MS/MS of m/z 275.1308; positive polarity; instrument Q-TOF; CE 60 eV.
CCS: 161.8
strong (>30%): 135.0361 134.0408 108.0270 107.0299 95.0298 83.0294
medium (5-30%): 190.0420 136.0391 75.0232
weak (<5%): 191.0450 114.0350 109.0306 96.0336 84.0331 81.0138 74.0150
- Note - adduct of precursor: [M+H]+
- Give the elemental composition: C14H15FN4O
- Functional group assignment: amide, benzene ring, piperidine, aryl fluoride
- Propose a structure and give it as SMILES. O=C(c1cnn(-c2ccc(F)cc2)n1)N1CCCCC1
- Structure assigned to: 1-[2-(4-fluorophenyl)-2H-1,2,3-triazole-4-carbonyl]piperidine
